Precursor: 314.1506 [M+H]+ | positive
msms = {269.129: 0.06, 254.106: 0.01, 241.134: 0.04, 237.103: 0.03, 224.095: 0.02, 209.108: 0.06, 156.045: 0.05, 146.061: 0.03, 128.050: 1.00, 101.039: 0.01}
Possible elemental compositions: C17H19N3O3 (+2.2 ppm), C13H23F3NO2P (+4.7 ppm), C11H20N7O2P (+5.5 ppm); 35 CHNOPSFCl formulas within 10 ppm. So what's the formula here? C17H19N3O3. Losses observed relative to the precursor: CH3NO (formamide (or NH3 + CO)) to 269.129. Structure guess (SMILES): COCC1(C(N)=O)CCCN1C(=O)c1nccc2ccccc12. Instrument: Bruker timsTOF Pro 2. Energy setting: 40 eV. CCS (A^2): 167.5.
